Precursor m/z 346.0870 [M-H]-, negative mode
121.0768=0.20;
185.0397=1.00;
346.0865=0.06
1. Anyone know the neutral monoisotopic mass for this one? 347.0940
2. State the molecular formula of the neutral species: C16H17N3O4S
3. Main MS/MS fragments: 121.0768 C7H9N2-
4. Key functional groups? carboxylic acid, aniline nitrogen, sulfonamide, benzene ring, pyrazole
5. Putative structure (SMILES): Cn1nc(C2CC2)cc1S(=O)(=O)N1c2ccccc2CC1C(=O)O
6. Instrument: Bruker timsTOF Pro 2
7. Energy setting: 20 eV
8. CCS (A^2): 191.9
